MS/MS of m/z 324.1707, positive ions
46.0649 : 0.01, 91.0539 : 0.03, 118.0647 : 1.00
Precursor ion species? [M+H]+. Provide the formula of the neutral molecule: C19H21N3O2. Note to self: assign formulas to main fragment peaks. 118.0647 C8H8N+; 91.0539 C7H7+. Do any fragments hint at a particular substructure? 91.0539 = benzyl/tropylium. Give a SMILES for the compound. CCNC(=O)C1Cc2ccccc2N1C(=O)NCc1ccccc1. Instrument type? Orbitrap ID-X. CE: NCE 60.
